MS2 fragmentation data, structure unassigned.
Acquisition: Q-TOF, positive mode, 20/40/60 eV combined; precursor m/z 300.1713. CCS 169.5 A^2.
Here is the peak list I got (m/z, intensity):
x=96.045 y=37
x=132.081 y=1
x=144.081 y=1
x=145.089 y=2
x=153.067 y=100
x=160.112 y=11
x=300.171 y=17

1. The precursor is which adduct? [M+H]+
2. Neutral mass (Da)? 299.1634
3. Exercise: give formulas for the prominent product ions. 160.112 C11H14N+, 153.067 C7H9N2O2+
4. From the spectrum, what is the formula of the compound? C17H21N3O2
5. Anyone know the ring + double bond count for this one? 9
6. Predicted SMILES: Cn1cc(CN2c3ccccc3CC2(C)C)c(=O)n(C)c1=O
7. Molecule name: 5-[(2,2-dimethyl-2,3-dihydro-1H-indol-1-yl)methyl]-1,3-dimethyl-1,2,3,4-tetrahydropyrimidine-2,4-dione
